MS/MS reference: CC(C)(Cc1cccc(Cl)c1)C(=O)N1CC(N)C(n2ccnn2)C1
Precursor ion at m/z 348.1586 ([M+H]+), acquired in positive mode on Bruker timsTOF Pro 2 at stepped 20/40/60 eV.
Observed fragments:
- DOMINANT, above 30% of base peak: 125.0156 [C7H6Cl+], 167.0626 [C10H12Cl+]
- INTERMEDIATE, 5-30%: 139.0313, 154.1095 [C6H12N5+], 279.1264 [C15H20ClN2O+], 348.1590 [C17H23ClN5O+]
Ion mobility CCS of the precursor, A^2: 175.3
